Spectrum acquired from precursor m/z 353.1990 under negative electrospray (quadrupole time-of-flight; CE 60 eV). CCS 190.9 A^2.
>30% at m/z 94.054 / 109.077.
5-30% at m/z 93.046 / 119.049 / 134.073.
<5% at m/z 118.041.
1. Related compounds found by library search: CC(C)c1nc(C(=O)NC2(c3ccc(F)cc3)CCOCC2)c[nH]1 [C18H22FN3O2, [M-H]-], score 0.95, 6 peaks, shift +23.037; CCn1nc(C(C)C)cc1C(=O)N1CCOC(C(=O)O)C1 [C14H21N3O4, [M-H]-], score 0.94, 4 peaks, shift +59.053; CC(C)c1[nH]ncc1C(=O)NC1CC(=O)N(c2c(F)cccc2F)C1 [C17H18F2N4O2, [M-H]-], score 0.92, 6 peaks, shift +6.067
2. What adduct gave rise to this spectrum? [M-H]-
3. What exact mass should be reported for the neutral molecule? 354.2056
4. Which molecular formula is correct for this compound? C20H26N4O2
5. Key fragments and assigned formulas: 134.073 C7H8N3-, 109.077 C6H9N2-, 94.054 C5H6N2-, 93.046 C5H5N2-
6. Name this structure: N-[1-(3-phenylpropanoyl)pyrrolidin-3-yl]-5-(propan-2-yl)-1H-pyrazole-4-carboxamide
7. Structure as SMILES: CC(C)c1[nH]ncc1C(=O)NC1CCN(C(=O)CCc2ccccc2)C1
